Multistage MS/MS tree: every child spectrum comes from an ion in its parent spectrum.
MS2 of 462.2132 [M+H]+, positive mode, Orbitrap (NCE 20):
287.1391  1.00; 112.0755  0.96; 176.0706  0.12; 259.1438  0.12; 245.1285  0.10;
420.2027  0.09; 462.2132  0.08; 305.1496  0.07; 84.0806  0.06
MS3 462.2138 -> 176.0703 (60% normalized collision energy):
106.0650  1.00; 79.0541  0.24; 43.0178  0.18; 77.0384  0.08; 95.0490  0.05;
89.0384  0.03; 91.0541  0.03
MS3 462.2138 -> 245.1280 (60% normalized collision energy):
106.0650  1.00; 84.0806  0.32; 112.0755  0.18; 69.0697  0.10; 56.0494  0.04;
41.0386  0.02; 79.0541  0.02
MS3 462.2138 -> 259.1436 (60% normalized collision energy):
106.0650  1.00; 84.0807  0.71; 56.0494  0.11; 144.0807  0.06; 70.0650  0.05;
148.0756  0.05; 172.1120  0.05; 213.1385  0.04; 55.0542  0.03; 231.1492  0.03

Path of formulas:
C25H28N5O4+ -(C15H18N4O2)-> C10H10NO2+
C25H28N5O4+ -(C11H11N3O2)-> C14H17N2O2+
C25H28N5O4+ -(C10H9N3O2)-> C15H19N2O2+
FORMULA: C25H27N5O4
CLASS: Azoles / Oxadiazoles
SMILES: CC(=O)Nc1ccc(CC(=O)N2CCCC(c3nc(-c4ccc(NC(C)=O)cc4)no3)C2)cc1
NAME: N-[4-(5-{1-[2-(4-ACETAMIDOPHENYL)ACETYL]PIPERIDIN-3-YL}-1,2,4-OXADIAZOL-3-YL)PHENYL]ACETAMIDE
